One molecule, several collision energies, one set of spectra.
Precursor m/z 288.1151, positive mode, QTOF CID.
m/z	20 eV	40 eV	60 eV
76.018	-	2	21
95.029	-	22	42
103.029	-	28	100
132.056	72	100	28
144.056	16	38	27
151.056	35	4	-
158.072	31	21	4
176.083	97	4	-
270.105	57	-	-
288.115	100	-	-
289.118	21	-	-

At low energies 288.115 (C15H15FN3O2+) dominates the spectrum; 103.029 (C6H3N2+) does so at high energies.
Question: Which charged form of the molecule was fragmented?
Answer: [M+H]+
Question: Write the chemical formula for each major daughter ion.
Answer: 270.105 C15H13FN3O+; 151.056 C9H8FO+; 144.056 C8H6N3+; 132.056 C7H6N3+; 103.029 C6H3N2+; 95.029 C6H4F+; 76.018 C5H2N+
Question: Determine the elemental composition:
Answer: C15H14FN3O2
Question: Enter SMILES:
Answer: N#Cc1ccc(NCC(O)COc2ccc(F)cc2)nc1
Question: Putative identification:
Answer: 6-{[3-(4-fluorophenoxy)-2-hydroxypropyl]amino}pyridine-3-carbonitrile
